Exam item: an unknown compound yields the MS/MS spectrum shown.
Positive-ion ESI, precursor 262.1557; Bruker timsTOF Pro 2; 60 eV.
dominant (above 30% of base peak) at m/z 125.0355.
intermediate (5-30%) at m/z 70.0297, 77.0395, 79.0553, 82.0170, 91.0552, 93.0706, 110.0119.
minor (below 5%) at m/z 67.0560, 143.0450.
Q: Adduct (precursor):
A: [M+H]+
Q: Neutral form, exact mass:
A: 261.1477
Q: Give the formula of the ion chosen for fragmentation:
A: C14H20N3O2+
Q: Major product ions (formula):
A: 125.0355 C5H5N2O2+; 110.0119 C4H2N2O2+; 77.0395 C6H5+
Q: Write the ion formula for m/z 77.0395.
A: C6H5+
Q: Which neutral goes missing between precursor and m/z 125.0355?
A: C9H15N
Q: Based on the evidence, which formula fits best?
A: C14H19N3O2
Q: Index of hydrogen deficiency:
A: 7
Q: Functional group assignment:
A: amide; methoxy; pyrazole
Q: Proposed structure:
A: COc1cc(C(=O)N2CC3(CCC3)C2C2CC2)n[nH]1
